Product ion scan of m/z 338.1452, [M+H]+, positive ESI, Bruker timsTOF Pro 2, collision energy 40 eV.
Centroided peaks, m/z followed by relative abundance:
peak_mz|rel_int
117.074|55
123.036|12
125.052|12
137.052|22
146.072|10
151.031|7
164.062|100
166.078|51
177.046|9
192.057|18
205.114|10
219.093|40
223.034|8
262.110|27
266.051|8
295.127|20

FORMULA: C15H20FN5OS
SMILES: CCSC(C(=O)Nc1cc(-n2nnnc2C)ccc1F)C(C)C
